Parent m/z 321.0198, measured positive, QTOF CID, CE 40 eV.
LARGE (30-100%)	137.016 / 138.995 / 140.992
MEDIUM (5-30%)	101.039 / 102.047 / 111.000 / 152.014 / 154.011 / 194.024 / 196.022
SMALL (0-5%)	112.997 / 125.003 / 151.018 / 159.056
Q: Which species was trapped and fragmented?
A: [M+H]+
Q: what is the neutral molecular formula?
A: C15H10Cl2N2O2
Q: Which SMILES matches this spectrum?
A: c1cc(Cl)ccc1-c1nnc(COc2ccccc2Cl)o1
